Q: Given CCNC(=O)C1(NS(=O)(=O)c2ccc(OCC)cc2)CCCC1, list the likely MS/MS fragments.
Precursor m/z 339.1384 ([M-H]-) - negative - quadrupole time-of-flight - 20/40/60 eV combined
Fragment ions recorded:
92.0271 54
93.0350 74
107.0384 174
108.0225 76
119.0507 75
155.9892 66
170.9996 159
174.0927 31
185.0277 51
200.0389 286
238.0547 113
266.0860 40
339.1390 999
CCS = 184.5
